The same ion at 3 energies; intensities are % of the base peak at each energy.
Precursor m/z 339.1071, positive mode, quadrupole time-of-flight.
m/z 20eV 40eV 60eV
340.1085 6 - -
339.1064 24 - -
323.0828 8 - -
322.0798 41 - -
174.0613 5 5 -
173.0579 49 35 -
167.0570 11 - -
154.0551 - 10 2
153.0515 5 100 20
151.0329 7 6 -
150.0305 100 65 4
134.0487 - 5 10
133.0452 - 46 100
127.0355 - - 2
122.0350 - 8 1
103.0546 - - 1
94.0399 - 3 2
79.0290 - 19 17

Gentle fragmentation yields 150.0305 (C6H4N3O2+) as the main ion, while stronger fragmentation makes 133.0452 (C9H6F+) the main ion.
adduct: [M+H]+
fragments: 322.0798 C15H11F3N3O2+, 173.0579 C9H8F3+, 167.0570 C6H7N4O2+, 153.0515 C9H7F2+, 150.0305 C6H4N3O2+, 133.0452 C9H6F+, 79.0290 C4H3N2+
formula: C15H13F3N4O2
smiles: CC(NC(=O)c1nccnc1C(N)=O)c1ccccc1C(F)(F)F
